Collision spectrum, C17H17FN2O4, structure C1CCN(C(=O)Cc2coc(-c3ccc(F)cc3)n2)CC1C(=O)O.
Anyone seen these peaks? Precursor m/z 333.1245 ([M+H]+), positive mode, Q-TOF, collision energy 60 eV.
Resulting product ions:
Major, over 30%: [84.082 [C5H10N+]; 95.030 [C6H4F+]; 121.046; 123.026]
Moderate, 5 to 30%: [101.040; 148.055 [C9H7FN+]]
Minor, up to 5%: [74.015 [C6H2+]; 75.024; 112.077 [C6H10NO+]; 122.041; 128.070 [C6H10NO2+]; 204.047 [C11H7FNO2+]]
